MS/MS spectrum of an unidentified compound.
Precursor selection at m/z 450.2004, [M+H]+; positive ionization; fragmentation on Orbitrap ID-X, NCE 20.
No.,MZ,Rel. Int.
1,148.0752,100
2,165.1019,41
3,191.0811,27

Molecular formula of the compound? C23H26F3N3O3. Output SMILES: O=C(NCc1cc2c([nH]c1=O)CCC2)NC(c1cccc(C(F)(F)F)c1)C1CCOCC1.
